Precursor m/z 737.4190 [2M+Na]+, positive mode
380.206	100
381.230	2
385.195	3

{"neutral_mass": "357.2165", "formula": "C19H27N5O2", "instrument": "Bruker timsTOF Pro 2", "collision_energy": "40 eV", "ccs": "275.8"}
